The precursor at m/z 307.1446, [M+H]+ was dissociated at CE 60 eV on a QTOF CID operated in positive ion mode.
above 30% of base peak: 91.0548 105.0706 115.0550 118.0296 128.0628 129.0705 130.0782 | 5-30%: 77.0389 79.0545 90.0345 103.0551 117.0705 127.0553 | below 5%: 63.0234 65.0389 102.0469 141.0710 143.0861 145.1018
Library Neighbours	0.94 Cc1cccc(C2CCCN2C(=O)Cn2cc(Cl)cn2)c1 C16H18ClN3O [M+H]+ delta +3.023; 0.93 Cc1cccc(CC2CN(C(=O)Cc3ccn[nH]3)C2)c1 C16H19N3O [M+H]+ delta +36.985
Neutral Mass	306.1368
Candidate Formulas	C19H18N2O2 (+1.6 ppm), C18H23ClO2 (-4.4 ppm), C15H24ClFO3 (-8.1 ppm); 33 CHNOPSFCl formulas within 10 ppm
Formula	C19H18N2O2
Precursor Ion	C19H19N2O2+
Fragments	130.0782 C10H10+; 129.0705 C10H9+; 128.0628 C10H8+; 118.0296 C7H4NO+; 115.0550 C9H7+; 105.0706 C8H9+; 91.0548 C7H7+; 77.0389 C6H5+
Name	N-[(1r,3r)-3-(2-methylphenyl)cyclobutyl]furo[3,2-c]pyridine-4-carboxamide
Smiles	Cc1ccccc1C1CC(NC(=O)c2nccc3occc23)C1
